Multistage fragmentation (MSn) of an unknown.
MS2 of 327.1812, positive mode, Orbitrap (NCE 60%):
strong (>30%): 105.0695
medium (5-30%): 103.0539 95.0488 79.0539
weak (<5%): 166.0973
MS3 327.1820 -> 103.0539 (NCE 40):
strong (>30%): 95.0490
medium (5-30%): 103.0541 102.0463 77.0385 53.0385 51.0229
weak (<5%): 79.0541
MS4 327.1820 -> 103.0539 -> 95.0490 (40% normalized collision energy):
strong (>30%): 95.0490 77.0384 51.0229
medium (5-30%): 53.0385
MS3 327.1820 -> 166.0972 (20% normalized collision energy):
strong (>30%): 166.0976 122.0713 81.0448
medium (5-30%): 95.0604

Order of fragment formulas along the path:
C18H23N4O2+ -(C10H16N4O2)-> C8H7+
C18H23N4O2+ -(C10H11NO)-> C8H12N3O+
ADDUCT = [M+H]+
FORMULA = C18H22N4O2
SMILES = Cc1ccccc1CN(C)C(=O)c1ccnc(N2CCOCC2)n1
